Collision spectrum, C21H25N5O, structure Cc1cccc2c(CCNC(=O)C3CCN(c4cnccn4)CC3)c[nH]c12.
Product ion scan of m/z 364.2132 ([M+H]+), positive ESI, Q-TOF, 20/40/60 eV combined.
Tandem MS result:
108.057 35
134.072 11
143.074 17
158.097 47
162.104 30
172.088 4
190.098 68
364.214 100
